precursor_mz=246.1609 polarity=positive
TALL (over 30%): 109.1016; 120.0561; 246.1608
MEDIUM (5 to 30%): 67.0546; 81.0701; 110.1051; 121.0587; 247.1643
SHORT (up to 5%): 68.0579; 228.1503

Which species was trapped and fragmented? [M+H]+
Molecular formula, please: C14H19N3O
Formula, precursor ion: C14H20N3O+
In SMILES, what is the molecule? OCCC1CCCCC1Nc1ccc(C#N)cn1
Instrument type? Bruker timsTOF Pro 2
CE: 20 eV
CCS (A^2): 161.0
